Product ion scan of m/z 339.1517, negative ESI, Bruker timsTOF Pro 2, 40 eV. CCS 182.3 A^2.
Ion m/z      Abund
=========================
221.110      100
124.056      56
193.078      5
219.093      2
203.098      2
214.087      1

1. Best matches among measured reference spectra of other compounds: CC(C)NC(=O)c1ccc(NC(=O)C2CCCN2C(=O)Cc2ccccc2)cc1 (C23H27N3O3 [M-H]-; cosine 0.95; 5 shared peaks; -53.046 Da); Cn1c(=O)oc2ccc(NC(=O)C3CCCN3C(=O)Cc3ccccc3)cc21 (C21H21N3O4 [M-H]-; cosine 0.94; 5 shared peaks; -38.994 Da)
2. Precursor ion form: [M-H]-
3. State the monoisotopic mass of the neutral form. 340.1587
4. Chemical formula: C20H21FN2O2
5. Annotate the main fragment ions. 221.110 C12H14FN2O-; 193.078 C10H10FN2O-; 124.056 C7H7FN-
6. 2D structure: c1c(F)ccc(C)c1NC(=O)C1CCCN1C(=O)Cc1ccccc1
